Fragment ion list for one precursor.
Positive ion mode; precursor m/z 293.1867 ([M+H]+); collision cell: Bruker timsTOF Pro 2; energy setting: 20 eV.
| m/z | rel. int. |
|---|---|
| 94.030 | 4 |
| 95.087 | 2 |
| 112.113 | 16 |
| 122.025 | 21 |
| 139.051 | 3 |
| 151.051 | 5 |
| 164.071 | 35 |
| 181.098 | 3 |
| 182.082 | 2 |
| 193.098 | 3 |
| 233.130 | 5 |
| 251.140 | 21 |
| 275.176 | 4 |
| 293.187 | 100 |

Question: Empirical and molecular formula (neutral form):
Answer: C16H24N2O3
Question: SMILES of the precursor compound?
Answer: CC(C)Oc1ccc(C(=O)N2CCC(CO)CC2C)nc1
